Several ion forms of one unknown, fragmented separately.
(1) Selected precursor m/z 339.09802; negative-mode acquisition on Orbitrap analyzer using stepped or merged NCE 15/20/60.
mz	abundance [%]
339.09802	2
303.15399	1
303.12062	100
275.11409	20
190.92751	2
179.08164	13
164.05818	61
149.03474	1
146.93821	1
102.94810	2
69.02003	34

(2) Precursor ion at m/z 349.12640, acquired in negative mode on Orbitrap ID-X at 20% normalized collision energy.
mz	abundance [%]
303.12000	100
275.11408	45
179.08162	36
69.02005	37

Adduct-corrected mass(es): 304.1286 from 339.09802 as [M+Cl]-, 304.1282 from 349.12640 as [M+HCOO]-.
{"formula": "C13H16N6O3", "fragments": "from the [M+Cl]- precursor, 303.12062 C13H15N6O3-, 69.02003 CHN4-", "smiles": "COc1ccc(NC(C)=O)cc1NC(=O)CCn1cnnn1"}
